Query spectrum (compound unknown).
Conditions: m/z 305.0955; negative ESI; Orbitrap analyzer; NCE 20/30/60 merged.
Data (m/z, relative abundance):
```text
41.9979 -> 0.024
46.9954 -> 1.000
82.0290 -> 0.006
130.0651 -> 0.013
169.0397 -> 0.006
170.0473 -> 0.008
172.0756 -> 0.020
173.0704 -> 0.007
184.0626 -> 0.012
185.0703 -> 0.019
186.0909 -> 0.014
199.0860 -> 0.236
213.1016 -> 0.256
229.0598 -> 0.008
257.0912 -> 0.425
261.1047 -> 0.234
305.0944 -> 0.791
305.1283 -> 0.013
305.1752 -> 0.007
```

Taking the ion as [M-H]-, the neutral mass is 305.0955 + 1.0073 = 306.1028 Da.
5 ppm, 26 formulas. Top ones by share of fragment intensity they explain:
C9H19N6O2PS 0.0 ppm, 69%
C8H15FN8O2S +1.7 ppm, 71%
C15H18N2O3S -3.4 ppm, 100%
C7H20ClFN6O2S -4.3 ppm, 86%
The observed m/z 199.0860 matches C12H11N2O-, which is contained in C15H18N2O3S and absent from C7H20ClFN6O2S.
Formula C15H18N2O3S matches the most product ion signal (-3.4 ppm, 8 rings plus double bonds).
Assigned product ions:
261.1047 C14H17N2OS-, loss of carbon dioxide (CO2)
257.0912 C14H13N2O3-, loss of methanethiol (CH4S)
213.1016 C13H13N2O-, loss of C2H4O2S
199.0860 C12H11N2O-, loss of C3H6O2S
46.9954 CH3S-, loss of C14H14N2O3
What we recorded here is EiM08-36790, with formula C15H18N2O3S and SMILES S(C)CCC(NC(=O)c1ccc2ccn(C)c2c1)C(=O)O.
